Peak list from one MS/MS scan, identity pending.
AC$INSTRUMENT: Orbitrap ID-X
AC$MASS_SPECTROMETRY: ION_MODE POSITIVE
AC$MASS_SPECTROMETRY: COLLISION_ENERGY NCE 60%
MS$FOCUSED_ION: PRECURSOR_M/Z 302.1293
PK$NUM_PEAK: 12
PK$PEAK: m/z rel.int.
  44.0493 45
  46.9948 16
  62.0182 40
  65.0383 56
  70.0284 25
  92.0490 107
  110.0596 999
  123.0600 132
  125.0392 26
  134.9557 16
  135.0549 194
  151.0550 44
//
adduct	[M+H]+
formula	C16H16FN3O2
groups	urea, benzene ring, pyridine, aryl fluoride
smiles	O=C(NCc1ccccn1)N1CCOc2cccc(F)c2C1
